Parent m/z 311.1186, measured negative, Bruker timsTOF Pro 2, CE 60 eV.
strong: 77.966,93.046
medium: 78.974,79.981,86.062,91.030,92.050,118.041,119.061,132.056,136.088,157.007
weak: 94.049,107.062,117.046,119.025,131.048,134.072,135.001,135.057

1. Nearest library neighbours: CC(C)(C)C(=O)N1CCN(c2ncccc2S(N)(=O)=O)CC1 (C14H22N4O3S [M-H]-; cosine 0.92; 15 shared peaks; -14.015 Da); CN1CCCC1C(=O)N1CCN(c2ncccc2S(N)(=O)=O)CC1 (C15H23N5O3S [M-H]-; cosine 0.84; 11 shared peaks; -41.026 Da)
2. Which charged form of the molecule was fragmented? [M-H]-
3. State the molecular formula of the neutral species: C13H20N4O3S
4. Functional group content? amide, sulfonamide, pyridine, piperazine
5. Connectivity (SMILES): CC(C)C(=O)N1CCN(c2ncccc2S(N)(=O)=O)CC1
6. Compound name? 2-[4-(2-methylpropanoyl)piperazin-1-yl]pyridine-3-sulfonamide
